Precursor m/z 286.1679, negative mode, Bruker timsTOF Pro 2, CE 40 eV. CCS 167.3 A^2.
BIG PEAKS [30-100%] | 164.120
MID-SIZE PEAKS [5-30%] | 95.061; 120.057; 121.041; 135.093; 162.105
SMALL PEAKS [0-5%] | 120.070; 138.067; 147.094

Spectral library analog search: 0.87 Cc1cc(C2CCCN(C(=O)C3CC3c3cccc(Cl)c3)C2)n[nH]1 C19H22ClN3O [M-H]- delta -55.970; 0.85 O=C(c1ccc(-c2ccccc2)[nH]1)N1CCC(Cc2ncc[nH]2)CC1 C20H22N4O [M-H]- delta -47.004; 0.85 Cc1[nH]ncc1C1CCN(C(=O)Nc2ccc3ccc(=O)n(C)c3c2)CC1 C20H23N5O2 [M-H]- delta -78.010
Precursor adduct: [M-H]-
Molecular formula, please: C15H21N5O
Q: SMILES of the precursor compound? c1[nH]cnc1CCC(=O)N1CCCC(c2cc(C)n[nH]2)C1
